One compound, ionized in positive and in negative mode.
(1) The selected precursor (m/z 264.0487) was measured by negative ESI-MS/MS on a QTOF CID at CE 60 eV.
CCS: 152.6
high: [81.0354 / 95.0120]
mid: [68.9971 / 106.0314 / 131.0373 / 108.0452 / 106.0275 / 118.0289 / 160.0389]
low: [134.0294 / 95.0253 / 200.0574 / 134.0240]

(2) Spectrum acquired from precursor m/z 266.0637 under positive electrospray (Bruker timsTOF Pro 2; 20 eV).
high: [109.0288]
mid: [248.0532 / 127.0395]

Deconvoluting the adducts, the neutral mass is 265.0560 from 264.0487 as [M-H]-, 265.0564 from 266.0637 as [M+H]+.
Elemental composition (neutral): C10H10F3NO4. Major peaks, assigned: from the [M+H]+ precursor, 248.0532 C10H9F3NO3+, 109.0288 C6H5O2+. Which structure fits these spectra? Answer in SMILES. Cc1ccoc1C(=O)NC(CC(=O)O)C(F)(F)F.
